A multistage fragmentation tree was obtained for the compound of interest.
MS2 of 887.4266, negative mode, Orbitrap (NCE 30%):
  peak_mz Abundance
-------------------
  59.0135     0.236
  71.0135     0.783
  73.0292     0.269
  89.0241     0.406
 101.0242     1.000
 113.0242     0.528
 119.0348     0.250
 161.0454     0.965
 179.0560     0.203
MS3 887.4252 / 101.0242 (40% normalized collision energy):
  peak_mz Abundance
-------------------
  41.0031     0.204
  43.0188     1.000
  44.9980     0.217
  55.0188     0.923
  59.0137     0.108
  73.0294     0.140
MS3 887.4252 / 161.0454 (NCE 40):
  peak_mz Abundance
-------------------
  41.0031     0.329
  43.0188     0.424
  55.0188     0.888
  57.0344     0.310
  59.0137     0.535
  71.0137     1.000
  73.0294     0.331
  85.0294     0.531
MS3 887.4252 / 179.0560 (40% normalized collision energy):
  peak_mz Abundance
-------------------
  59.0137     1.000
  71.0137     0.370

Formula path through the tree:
C43H67O19-, minus C39H62O16 gives C4H5O3-
C43H67O19-, minus C37H58O14 gives C6H9O5-
C43H67O19-, minus C37H56O13 gives C6H11O6-
adduct: [M+HCOO]-
formula: C42H66O17
class: Steroid lactones
np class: Terpenoids / Steroids
smiles: COC1CC(OC2CCC3(C)C(CCC4C3CCC3(C)C(C5=CC(=O)OC5)CCC43O)C2)OC(C)C1OC1OC(COC2OC(CO)C(O)C(O)C2O)C(O)C(O)C1O
name: Echujin
